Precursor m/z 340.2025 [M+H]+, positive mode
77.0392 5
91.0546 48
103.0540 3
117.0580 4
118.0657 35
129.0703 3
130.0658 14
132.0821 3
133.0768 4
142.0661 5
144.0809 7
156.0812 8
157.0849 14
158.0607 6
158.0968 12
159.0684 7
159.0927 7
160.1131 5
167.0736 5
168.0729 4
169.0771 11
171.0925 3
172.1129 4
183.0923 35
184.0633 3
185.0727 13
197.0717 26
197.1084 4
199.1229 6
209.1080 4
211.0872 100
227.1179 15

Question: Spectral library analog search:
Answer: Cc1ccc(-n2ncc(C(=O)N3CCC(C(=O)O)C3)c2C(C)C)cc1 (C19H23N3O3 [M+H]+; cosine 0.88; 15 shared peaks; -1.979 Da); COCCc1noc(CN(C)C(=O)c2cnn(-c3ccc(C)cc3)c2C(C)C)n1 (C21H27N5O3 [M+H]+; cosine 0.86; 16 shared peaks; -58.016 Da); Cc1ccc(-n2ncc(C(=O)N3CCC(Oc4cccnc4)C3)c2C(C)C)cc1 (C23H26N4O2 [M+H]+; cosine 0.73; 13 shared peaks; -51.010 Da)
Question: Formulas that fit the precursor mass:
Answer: C20H25N3O2 (+1.6 ppm), C17H26FN3O3 (-1.8 ppm), C18H30NO3P (-3.3 ppm), C15H25F4N3O (+5.4 ppm), C17H29N3O2S (-8.3 ppm); 29 CHNOPSFCl formulas within 10 ppm
Question: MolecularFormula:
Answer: C20H25N3O2
Question: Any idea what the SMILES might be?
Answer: CC(C)c1c(C(=O)N2CC(O)C3(CC3)C2)cnn1-c1ccc(C)cc1
Question: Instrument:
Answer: Bruker timsTOF Pro 2
Question: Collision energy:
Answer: 60 eV
Question: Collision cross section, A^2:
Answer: 187.9
